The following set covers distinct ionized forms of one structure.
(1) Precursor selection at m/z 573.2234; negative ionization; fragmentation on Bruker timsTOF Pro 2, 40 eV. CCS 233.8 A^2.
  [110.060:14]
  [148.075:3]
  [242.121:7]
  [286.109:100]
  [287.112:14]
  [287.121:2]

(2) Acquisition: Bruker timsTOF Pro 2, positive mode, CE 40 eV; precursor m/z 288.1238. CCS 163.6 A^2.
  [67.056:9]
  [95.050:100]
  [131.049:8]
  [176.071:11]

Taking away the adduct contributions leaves 287.1153 from 573.2234 as [2M-H]-, 287.1165 from 288.1238 as [M+H]+.
1. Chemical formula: C16H17NO4
2. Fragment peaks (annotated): from the [2M-H]- precursor, 286.109 C16H16NO4-; 242.121 C15H16NO2-; 110.060 C6H8NO-
3. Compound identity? 4-(2-{[1-(furan-2-yl)ethyl]carbamoyl}ethyl)benzoic acid
4. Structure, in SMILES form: CC(NC(=O)CCc1ccc(C(=O)O)cc1)c1ccco1
